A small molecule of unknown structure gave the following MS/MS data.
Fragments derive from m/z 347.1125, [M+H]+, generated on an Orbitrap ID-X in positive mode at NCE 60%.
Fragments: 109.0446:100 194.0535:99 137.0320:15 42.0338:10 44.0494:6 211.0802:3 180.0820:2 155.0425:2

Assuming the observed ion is [M+H]+, M is 347.1125 - 1.0073 = 346.1052 Da.
Elemental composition C14H14F4N4O2 (-0.2 ppm, RDBE 8), picked from 49 formulas within 5 ppm.
Assign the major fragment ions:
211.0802 C6H10F3N4O+, loss of C8H5FO
194.0535 C6H7F3N3O+, loss of C8H8FNO
109.0446 C7H6F+, loss of C7H9F3N4O2; fluorobenzyl
44.0494 C2H6N+, loss of C12H9F4N3O2
42.0338 C2H4N+, loss of C12H11F4N3O2
Compound: n1(C)c(C(F)(F)F)nn(CCNC(=O)Cc2ccc(F)cc2)c1=O; Formula: C14H14F4N4O2
